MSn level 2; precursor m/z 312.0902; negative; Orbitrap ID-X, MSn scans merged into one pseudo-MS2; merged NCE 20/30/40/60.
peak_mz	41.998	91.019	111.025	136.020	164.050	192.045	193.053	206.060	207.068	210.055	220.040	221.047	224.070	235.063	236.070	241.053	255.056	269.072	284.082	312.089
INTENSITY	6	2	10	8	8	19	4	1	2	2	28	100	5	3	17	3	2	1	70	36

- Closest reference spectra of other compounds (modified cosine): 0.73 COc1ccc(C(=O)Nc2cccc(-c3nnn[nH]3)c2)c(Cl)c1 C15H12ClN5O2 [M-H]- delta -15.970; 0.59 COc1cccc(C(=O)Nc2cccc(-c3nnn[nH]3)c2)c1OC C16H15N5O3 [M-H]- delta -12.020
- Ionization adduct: [M-H]-
- Formula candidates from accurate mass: C15H12FN5O2 (-0.1 ppm), C8H20N5O4PS (+0.4 ppm), C11H17F2NO7 (+0.5 ppm), C17H16ClN3O (-2.3 ppm); 22 CHNOPSFCl formulas within 5 ppm
- Elemental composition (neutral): C15H12FN5O2
- Rings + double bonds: 12
- Molecular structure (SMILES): COc1ccc(C(=O)Nc2cccc(-c3nn[nH]n3)c2)c(F)c1
